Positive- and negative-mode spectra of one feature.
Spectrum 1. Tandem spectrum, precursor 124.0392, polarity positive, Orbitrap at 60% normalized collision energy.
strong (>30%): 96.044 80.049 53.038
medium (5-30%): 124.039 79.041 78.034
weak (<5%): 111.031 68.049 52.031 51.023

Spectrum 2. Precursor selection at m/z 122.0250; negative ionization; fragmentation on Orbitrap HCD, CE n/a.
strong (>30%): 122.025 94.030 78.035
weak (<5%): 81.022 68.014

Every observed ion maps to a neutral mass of 123.0319 from 124.0392 as [M+H]+, 123.0323 from 122.0250 as [M-H]-.
Q: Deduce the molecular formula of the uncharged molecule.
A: C6H5NO2
Q: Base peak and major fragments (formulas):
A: from the [M-H]- precursor, 94.030 C5H4NO-, 78.035 C5H4N-
Q: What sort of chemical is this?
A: Pyridines and derivatives / Pyridinecarboxylic acids and derivatives
Q: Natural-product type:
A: Alkaloids / Nicotinic acid alkaloids
Q: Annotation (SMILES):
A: O=C(O)c1ccncc1
Q: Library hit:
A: Isonicotinic acid
Q: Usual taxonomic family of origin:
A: Brassicaceae
